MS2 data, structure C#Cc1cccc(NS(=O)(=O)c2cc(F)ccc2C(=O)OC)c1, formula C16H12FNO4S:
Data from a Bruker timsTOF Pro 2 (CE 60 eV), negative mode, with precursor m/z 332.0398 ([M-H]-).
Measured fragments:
73.0084;19 = C6H-
75.0233;8 = C6H3-
95.0303;10 = C6H4F-
114.0352;33 = C8H4N-
115.0430;9 = C8H5N-
116.0507;100 = C8H6N-
142.0308;7
188.0511;74
207.0470;8
208.0578;96
216.0466;10
236.0510;15
Collision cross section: 169.7
